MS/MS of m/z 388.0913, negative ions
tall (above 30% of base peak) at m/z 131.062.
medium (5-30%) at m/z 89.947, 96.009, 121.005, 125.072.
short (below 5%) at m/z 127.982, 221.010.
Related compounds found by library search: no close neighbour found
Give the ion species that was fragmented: [M-H]-
Formula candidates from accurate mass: C17H19N5O2S2 (+1.4 ppm), C10H17F2N5O9 (-2.2 ppm), C15H18F2N3O5P (+8.6 ppm); 156 CHNOPSFCl formulas within 10 ppm
Provide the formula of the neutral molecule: C17H19N5O2S2
Which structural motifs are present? amide, aniline nitrogen, thioether, benzene ring
Propose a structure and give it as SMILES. Cc1ccccc1Nc1nnc(SCC(=O)Nc2cc(C(C)C)no2)s1
MS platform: Bruker timsTOF Pro 2
CE: 60 eV
CCS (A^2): 201.5
